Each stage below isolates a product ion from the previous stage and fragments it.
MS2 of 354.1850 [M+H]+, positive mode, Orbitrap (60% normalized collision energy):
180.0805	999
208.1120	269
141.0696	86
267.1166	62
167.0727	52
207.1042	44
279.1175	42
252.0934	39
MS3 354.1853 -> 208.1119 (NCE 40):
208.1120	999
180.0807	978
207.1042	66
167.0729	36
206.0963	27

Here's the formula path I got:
C25H24NO+ -(C10H10O)-> C15H14N+
1. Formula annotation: C25H23NO
2. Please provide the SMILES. OC(c1ccc2ccccc2c1)(c1ccc2ccccc2c1)C1CCCN1
3. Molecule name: (R)-DI-2-NAPHTHYLPROLINOL
